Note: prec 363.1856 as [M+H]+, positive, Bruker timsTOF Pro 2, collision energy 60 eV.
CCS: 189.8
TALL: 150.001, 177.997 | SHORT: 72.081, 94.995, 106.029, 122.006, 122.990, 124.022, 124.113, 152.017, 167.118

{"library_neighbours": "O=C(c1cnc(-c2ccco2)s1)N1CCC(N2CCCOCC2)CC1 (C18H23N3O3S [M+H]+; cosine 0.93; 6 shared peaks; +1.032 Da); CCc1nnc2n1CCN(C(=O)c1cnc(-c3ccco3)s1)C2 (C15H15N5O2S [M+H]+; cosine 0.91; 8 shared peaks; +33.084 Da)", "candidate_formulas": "C15H27FN4O3S (-1.3 ppm), C18H26N4O2S (+1.9 ppm), C12H29Cl2FN6O (+5.3 ppm), C12H26ClF3N6O (-7.0 ppm), C14H22N10S (+9.3 ppm); 61 CHNOPSFCl formulas within 10 ppm", "formula": "C18H26N4O2S", "smiles": "CN(C)CCN1CCC(CNC(=O)c2cnc(-c3ccco3)s2)CC1"}
